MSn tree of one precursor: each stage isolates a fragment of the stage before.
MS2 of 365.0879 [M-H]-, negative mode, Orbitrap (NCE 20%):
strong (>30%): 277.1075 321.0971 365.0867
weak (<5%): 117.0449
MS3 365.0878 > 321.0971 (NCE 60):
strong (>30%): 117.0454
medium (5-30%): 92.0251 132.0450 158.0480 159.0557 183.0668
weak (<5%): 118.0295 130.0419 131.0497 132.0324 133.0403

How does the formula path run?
C18H13N4O5- -(CO2)-> C17H13N4O3-
Question: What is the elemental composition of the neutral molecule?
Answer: C18H14N4O5
Question: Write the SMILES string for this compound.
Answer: O=C(O)c1cccc(Nc2nccc(Nc3ccc(O)c(C(=O)O)c3)n2)c1
